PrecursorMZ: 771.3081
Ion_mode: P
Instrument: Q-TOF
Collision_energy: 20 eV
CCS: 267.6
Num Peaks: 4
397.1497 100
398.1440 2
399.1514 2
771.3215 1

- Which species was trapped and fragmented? [2M+Na]+
- Chemical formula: C18H22N4O5
